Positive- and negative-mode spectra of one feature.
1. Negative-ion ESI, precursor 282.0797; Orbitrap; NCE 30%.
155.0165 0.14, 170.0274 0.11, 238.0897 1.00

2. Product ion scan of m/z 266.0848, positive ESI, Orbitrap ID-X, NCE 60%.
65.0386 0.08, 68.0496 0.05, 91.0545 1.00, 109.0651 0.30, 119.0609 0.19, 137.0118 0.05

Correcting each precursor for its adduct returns 283.0870 from 282.0797 as [M-H]-, 283.0881 from 266.0848 as [M+H-H2O]+.
Q: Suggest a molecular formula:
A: C13H17NO4S
Q: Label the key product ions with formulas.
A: from the [M-H]- precursor, 238.0897 C12H16NO2S-, 170.0274 C7H8NO2S-, 155.0165 C7H7O2S-
Q: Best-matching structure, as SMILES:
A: c1cc(C)ccc1S(=O)(=O)N1CCCC(C(=O)O)C1
